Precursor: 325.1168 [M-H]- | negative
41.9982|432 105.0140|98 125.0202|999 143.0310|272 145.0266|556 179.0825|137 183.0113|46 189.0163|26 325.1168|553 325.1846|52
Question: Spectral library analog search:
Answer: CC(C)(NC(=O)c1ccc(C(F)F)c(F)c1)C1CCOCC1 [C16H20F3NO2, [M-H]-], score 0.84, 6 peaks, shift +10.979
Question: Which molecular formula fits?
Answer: C16H17F3N2O2
Question: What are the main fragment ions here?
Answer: 145.0266 C7H4F3-, 125.0202 C7H3F2-, 41.9982 CNO-
Question: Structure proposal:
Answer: O=C1CCC(NC(=O)c2cccc(C(F)F)c2F)C2(CCC2)N1
Question: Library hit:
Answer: 3-(difluoromethyl)-2-fluoro-N-{6-oxo-5-azaspiro[3.5]nonan-9-yl}benzamide
Question: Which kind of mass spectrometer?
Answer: Orbitrap ID-X
Question: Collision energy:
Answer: stepped or merged NCE 20/30/60
